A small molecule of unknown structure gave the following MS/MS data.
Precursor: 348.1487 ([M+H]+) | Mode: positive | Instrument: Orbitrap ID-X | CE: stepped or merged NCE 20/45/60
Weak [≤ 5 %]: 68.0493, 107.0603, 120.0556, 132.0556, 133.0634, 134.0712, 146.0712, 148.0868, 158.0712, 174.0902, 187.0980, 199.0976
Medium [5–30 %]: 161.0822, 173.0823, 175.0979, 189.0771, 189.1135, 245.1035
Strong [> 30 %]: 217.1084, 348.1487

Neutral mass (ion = [M+H]+): 348.1487 - 1.0073 = 347.1414 Da.
Accurate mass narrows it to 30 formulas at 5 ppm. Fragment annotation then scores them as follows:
C16H21N5O2S -0.5 ppm, 100%
C8H23ClFN9OS -1.3 ppm, 81%
C11H22ClN9S +2.0 ppm, 92%
C9H24ClFN7O2P +3.6 ppm, 66%
C11H16F3N9O -4.5 ppm, 94%
C16H21N5O2S accounts for m/z 245.1035 as C12H13N4O2+, something the runner-up C11H16F3N9O cannot do.
Most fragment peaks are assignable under C16H21N5O2S, so it is kept (-0.5 ppm, RDBE 9).
Assigned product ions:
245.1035 C12H13N4O2+, loss of C4H9NS
217.1084 C11H13N4O+, loss of C5H9NOS
189.1135 C10H13N4+, loss of C6H9NO2S
189.0771 C9H9N4O+, loss of C7H13NOS
175.0979 C9H11N4+, loss of C7H11NO2S
173.0823 C9H9N4+, loss of C7H13NO2S
161.0822 C8H9N4+, loss of C8H13NO2S
Bond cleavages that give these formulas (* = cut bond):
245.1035 *C(=O)C1CN(c2nccn3nc(C)cc23)CCO1
217.1084 *C1CN(c2nccn3nc(C)cc23)CCO1
189.1135 *CCN(C*)c1nccn2nc(C)cc12
189.0771 *OCCN(*)c1nccn2nc(C)cc12
We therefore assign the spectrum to Cc1cc2c(N3CCOC(C(=O)N4CCSCC4)C3)nccn2n1, a compound of formula C16H21N5O2S.
